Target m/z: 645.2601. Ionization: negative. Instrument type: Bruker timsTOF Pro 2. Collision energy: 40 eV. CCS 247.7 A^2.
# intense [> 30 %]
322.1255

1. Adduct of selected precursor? [2M-H]-
2. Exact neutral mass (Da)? 323.1333
3. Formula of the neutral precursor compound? C17H19F2NO3
